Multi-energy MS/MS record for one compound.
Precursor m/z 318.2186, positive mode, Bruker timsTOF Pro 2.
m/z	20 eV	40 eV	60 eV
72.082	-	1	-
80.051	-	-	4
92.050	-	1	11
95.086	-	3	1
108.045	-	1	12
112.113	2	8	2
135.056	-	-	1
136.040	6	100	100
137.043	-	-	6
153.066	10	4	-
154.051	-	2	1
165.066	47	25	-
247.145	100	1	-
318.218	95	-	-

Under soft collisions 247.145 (C14H19N2O2+) leads; under hard collisions 136.040 (C7H6NO2+) leads.
1. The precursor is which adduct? [M+H]+
2. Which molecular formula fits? C18H27N3O2
3. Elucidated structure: CCC1(N2CCCC2)CCN(C(=O)c2cncc(C)c2O)CC1
4. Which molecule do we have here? 3-[4-ethyl-4-(pyrrolidin-1-yl)piperidine-1-carbonyl]-5-methylpyridin-4-ol
